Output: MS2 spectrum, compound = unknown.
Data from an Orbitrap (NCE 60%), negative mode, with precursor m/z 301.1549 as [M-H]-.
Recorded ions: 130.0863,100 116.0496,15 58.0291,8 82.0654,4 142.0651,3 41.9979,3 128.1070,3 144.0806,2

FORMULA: C17H22N2O3
GROUPS: carboxylic acid; amide; benzene ring; indole
SMILES: CCCCC(NC(=O)CCc1c[nH]c2ccccc12)C(=O)O
NAME: N-[3-(1H-indol-3-yl)propanoyl]norleucine
